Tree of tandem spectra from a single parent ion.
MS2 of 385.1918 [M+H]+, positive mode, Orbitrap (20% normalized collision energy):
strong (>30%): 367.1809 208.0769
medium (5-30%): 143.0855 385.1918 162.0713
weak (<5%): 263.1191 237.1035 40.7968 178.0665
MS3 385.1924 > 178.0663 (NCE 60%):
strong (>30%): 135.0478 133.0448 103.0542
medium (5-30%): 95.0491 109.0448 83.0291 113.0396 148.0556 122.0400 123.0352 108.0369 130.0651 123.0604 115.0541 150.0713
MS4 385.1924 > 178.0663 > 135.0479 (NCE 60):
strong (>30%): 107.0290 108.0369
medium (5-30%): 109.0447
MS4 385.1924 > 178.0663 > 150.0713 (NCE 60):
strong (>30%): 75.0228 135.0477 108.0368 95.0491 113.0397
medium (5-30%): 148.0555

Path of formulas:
C22H26FN2O3+ -(C12H17NO2)-> C10H9FNO+ -(C2H3O)-> C8H6FN+
C22H26FN2O3+ -(C12H17NO2)-> C10H9FNO+ -(CO)-> C9H9FN+
1. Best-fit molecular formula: C22H25FN2O3
2. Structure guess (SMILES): O=C(NCC1(C(O)c2ccccc2)CC1)c1cc(F)ccc1N1CCOCC1
